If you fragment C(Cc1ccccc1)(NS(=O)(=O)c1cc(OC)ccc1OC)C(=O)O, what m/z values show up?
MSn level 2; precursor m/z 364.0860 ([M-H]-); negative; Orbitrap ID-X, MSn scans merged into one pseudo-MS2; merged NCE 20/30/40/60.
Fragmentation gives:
intense: 201.021 [C8H9O4S-] / 216.032 [C8H10NO4S-] / 364.084 [C17H18NO6S-] | moderate: 77.965 [NO2S-] / 78.973 [HNO2S-] / 79.981 [H2NO2S-] / 92.026 [C6H4O-] / 108.021 / 122.024 / 137.048 / 137.060 [C8H9O2-] / 147.044 [C9H7O2-]
